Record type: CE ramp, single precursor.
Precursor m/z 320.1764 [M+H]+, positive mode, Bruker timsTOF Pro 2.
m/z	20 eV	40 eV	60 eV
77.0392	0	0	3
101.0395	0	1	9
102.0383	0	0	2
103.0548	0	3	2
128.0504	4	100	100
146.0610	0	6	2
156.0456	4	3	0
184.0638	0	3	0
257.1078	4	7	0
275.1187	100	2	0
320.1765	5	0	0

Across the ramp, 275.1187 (C18H15N2O+) is the base peak at the low end and 128.0504 (C9H6N+) at the high end.
FORMULA: C20H21N3O
SMILES: c1ccc(C(CNC(=O)c2nccc3ccccc23)N(C)C)cc1
